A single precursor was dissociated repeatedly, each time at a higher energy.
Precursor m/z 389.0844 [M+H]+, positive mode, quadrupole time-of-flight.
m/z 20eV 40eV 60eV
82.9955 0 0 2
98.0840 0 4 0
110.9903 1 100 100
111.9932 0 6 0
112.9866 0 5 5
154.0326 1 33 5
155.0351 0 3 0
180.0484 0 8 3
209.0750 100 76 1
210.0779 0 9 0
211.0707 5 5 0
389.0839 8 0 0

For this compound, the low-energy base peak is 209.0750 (C10H13N2OS+) and the high-energy base peak is 110.9903 (C5H3OS+).
{"formula": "C18H17ClN4O2S", "smiles": "O=C(c1cccs1)N1CCN(Cc2nnc(-c3ccccc3Cl)o2)CC1"}
